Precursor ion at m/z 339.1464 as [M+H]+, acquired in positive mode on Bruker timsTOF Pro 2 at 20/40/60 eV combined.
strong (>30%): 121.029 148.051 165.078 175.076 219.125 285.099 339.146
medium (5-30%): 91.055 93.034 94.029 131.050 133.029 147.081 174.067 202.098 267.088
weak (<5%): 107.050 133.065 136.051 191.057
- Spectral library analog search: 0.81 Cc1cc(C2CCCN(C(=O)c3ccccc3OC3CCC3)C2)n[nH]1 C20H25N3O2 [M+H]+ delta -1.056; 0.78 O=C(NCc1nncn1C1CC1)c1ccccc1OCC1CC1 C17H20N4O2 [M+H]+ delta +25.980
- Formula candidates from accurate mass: C18H18N4O3 (+3.6 ppm), C11H15FN10O2 (+8.2 ppm), C12H23FN4O4S (-9.7 ppm); 51 CHNOPSFCl formulas within 10 ppm
- What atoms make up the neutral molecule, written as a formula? C18H18N4O3
- State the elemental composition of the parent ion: C18H19N4O3+
- Hydrogen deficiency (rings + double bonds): 12
- Identify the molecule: 2-(cyclopropylmethoxy)-N-{[3-(furan-2-yl)-1H-1,2,4-triazol-5-yl]methyl}benzamide
- Assigned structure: O=C(NCc1nc(-c2ccco2)n[nH]1)c1ccccc1OCC1CC1
